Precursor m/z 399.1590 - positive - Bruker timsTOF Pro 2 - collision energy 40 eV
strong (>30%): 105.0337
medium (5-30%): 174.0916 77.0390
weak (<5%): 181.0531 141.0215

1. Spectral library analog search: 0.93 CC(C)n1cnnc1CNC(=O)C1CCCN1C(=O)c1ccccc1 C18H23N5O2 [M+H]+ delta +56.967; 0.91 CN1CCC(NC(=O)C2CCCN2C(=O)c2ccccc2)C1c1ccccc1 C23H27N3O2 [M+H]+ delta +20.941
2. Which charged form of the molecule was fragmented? [M+H]+
3. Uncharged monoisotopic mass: 398.1510
4. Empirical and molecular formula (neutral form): C21H23ClN4O2
5. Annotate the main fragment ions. 174.0916 C11H12NO+; 105.0337 C7H5O+; 77.0390 C6H5+
6. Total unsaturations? 12
7. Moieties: amide; benzene ring; pyridine; pyrrolidine; aryl chloride
8. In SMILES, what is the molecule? O=C(NC1CCN(c2ncccc2Cl)C1)C1CCCN1C(=O)c1ccccc1
